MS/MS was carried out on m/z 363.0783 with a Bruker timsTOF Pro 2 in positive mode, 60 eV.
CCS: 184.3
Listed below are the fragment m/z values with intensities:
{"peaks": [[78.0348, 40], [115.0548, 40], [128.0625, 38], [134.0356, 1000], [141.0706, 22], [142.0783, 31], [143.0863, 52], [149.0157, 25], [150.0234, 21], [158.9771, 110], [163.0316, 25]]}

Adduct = [M+H]+
Formula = C17H16Cl2N4O
Smiles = Cn1ncc(C(=O)N2CCC(c3c(Cl)cccc3Cl)CC2)c1C#N
